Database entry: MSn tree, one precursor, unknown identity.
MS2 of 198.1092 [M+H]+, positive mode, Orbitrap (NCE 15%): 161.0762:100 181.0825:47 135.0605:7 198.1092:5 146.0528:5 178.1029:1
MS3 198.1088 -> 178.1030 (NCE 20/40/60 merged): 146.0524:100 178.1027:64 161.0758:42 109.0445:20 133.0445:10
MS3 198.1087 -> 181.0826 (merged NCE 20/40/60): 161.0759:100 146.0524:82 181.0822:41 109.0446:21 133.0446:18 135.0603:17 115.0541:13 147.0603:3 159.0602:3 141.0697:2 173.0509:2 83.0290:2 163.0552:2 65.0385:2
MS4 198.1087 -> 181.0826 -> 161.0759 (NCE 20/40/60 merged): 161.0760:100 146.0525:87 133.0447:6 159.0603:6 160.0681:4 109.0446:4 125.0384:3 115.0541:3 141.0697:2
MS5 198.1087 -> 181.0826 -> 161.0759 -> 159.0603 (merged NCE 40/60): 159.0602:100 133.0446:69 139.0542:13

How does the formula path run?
C11H14F2N+ -(FH)-> C11H13FN+
C11H14F2N+ -(H3N)-> C11H11F2+ -(FH)-> C11H10F+ -(H2)-> C11H8F+
formula	C11H13F2N
smiles	NCC(=CF)CCc1ccc(F)cc1
name	Mofegiline
